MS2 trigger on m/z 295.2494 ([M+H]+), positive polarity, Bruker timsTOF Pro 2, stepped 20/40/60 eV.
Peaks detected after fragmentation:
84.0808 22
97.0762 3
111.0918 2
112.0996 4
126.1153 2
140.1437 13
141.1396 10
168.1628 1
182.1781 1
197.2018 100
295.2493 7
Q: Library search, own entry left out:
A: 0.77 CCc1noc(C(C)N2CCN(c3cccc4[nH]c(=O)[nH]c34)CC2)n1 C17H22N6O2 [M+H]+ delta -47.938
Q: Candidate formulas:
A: C16H30N4O (+0.6 ppm), C13H31FN4O2 (-3.3 ppm), C9H27FN10 (+5.8 ppm)
Q: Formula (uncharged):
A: C16H30N4O
Q: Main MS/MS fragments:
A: 197.2018 C12H25N2+, 140.1437 C9H18N+, 84.0808 C5H10N+
Q: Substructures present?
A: tertiary amine; piperazine
Q: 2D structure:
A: CCc1nnc(C(C)N2CCN(CCC(C)(C)C)CC2)o1
